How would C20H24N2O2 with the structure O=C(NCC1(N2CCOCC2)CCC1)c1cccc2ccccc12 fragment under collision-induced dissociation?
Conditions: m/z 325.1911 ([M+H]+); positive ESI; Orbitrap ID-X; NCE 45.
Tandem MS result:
* 155.049  100
* 88.075  6
* 154.122  5
* 238.123  4
* 126.091  3
* 198.092  3
